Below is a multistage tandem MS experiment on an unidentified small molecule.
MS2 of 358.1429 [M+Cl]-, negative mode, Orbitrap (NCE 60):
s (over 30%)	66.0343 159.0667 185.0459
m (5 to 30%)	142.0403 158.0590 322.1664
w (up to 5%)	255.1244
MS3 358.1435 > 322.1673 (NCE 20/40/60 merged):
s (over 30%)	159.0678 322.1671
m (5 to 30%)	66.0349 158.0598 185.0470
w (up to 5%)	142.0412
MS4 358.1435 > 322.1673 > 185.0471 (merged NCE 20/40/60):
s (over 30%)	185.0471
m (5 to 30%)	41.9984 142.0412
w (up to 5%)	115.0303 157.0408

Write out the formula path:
C18H21ClN5O- -(ClH)-> C18H20N5O- -(C9H15N)-> C9H5N4O-
Formula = C18H21N5O
Smiles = CC(C)CC(C(=O)Nc1cccc(-c2ncn[nH]2)c1)n1cccc1
